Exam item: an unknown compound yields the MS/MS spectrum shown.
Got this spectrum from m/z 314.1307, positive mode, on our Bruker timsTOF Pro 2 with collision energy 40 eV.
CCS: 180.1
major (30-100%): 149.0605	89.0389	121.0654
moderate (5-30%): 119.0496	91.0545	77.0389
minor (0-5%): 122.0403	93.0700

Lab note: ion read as [M+H]+, so M = 314.1307 - 1.0073 = 313.1234 Da.
10 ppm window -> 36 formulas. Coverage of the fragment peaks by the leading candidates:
C10H16FN9S +0.3 ppm, 100%
C14H17F2N3O3 -1.2 ppm, 100%
C17H16FN3O2 +2.5 ppm, 100%
On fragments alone C17H16FN3O2 and C10H16FN9S are a draw. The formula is C17H16FN3O2 (+2.5 ppm, RDBE 11).
Formulas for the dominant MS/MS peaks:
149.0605 C9H9O2+, loss of C8H8FN3
119.0496 C8H7O+, loss of C9H10FN3O
91.0545 C7H7+, loss of C10H10FN3O2; benzyl/tropylium
89.0389 C7H5+, loss of C10H12FN3O2
77.0389 C6H5+, loss of C11H12FN3O2; phenyl
Spectrum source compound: COCc1cccc(C(=O)NCc2nc3cc(F)ccc3[nH]2)c1, C17H16FN3O2.
